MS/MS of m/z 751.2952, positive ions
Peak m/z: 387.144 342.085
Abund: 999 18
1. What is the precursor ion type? [2M+Na]+
2. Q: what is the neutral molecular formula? C20H20N4O3
3. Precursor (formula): C40H40N8NaO6+
4. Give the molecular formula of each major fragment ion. 387.144 C20H20N4NaO3+
5. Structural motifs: amide; methoxy; benzene ring; pyrazole
6. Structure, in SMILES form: CCNC(=O)c1ccccc1NC(=O)c1ccn(-c2ccc(OC)cc2)n1
7. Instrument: Bruker timsTOF Pro 2
8. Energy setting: stepped 20/40/60 eV
9. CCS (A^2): 270.1
